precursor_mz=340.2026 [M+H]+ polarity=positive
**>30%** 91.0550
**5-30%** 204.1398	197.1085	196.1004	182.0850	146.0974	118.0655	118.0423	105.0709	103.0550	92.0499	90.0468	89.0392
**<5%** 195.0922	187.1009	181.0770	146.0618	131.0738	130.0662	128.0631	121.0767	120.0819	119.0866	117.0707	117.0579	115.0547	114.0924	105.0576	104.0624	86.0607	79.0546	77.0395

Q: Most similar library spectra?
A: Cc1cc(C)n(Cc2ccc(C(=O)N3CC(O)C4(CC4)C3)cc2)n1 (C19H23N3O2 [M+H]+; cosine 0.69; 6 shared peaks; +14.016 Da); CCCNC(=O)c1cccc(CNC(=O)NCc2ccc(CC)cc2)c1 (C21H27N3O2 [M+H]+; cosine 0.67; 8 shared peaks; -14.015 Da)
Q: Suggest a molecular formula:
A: C20H25N3O2
Q: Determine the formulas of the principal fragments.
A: 204.1398 C13H18NO+; 197.1085 C13H13N2+; 146.0974 C10H12N+; 91.0550 C7H7+; 90.0468 C7H6+
Q: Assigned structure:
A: Cc1ccnc(NCc2ccc(C(=O)N3CC(C)OC(C)C3)cc2)c1
Q: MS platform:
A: Bruker timsTOF Pro 2
Q: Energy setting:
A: 60 eV
Q: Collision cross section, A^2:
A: 193.5
